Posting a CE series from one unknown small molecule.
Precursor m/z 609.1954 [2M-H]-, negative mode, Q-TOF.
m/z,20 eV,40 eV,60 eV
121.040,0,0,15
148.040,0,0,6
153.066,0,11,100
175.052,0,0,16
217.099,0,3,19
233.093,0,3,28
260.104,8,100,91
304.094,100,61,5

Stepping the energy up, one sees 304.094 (C14H14N3O5-) lose its lead to 153.066 (C7H9N2O2-).
FORMULA	C14H15N3O5
SMILES	C1(=O)C(NC(=O)c2ccc(C(=O)O)nc2)CC(=O)N1C(C)C
